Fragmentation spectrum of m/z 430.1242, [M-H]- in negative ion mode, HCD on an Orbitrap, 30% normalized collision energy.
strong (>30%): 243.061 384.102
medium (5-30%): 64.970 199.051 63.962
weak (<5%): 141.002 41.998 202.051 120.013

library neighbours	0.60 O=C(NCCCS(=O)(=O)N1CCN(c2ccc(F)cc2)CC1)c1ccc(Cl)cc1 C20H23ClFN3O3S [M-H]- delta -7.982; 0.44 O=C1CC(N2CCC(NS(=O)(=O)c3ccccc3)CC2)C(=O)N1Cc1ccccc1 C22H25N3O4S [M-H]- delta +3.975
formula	C21H22FN3O4S
precursor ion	C21H21FN3O4S-
fragments	384.102 C19H18N3O4S-; 243.061 C10H12FN2O2S-; 64.970 HO2S-; 63.962 O2S-
diagnostic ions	41.998 = cyanate
smiles	Fc1ccccc1N1CCN(S(=O)(=O)CCNC(=O)c2cc3ccccc3o2)CC1
